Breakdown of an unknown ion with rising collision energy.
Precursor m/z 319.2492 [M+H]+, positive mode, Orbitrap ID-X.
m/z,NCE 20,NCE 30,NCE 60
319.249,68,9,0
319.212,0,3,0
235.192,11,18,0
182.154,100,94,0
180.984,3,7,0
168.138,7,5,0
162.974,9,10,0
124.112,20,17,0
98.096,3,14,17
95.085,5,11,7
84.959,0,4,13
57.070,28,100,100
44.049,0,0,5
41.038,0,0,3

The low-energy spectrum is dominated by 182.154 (C11H20NO+), the high-energy spectrum by 57.070 (C4H9+).
{"fragments": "235.192 C13H23N4+; 182.154 C11H20NO+; 124.112 C8H14N+; 98.096 C6H12N+; 57.070 C4H9+", "formula": "C18H30N4O", "smiles": "CC(C)(C)C(=O)N1CCCC(Cn2cc(C3CCCC3)nn2)C1"}
